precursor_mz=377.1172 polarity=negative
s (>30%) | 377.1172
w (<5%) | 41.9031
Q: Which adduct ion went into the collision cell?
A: [M-H]-
Q: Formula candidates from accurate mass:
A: C21H19ClN4O (-0.7 ppm), C13H23ClN6O3S (+1.0 ppm), C18H22N2O5S (-1.2 ppm), C17H25F2O3PS (+3.9 ppm); 65 CHNOPSFCl formulas within 5 ppm
Q: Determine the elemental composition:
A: C18H22N2O5S
Q: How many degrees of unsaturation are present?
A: 9
Q: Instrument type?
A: Orbitrap ID-X
Q: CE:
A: NCE 20%
